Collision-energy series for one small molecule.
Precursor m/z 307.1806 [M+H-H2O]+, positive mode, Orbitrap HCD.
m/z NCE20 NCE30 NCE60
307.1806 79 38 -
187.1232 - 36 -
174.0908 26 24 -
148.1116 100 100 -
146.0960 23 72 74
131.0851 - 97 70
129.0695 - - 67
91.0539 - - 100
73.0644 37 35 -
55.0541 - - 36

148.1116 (C10H14N+) is most intense at low collision energy but is overtaken by 91.0539 (C7H7+) at high collision energy.
1. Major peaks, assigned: 187.1232 C12H15N2+; 174.0908 C11H12NO+; 148.1116 C10H14N+; 146.0960 C10H12N+; 131.0851 C10H11+; 129.0695 C10H9+; 91.0539 C7H7+; 55.0541 C4H7+
2. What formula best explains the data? C20H24N2O2
3. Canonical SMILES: CC(O)c1ccc(CNC(=O)N2CCC(c3ccccc3)C2)cc1
